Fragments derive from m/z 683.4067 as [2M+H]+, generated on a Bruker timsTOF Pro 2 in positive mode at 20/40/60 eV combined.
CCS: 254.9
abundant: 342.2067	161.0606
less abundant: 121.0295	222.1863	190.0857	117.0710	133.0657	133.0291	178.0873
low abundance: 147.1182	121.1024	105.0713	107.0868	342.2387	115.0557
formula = C21H27NO3
smiles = C1CCC12CN(C(=O)c1ccccc1OC1CC1)C2C1CCOCC1
name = 2-(2-cyclopropoxybenzoyl)-1-(oxan-4-yl)-2-azaspiro[3.3]heptane
